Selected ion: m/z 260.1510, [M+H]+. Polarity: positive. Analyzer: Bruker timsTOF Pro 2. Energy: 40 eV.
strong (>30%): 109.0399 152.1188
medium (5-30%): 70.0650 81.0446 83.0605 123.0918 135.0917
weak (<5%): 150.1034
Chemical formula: C13H17N5O
Assigned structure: C1CC(c2ccn[nH]2)CN(C(=O)c2cn[nH]c2C)C1
What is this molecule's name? 1-(5-methyl-1H-pyrazole-4-carbonyl)-3-(1H-pyrazol-5-yl)piperidine
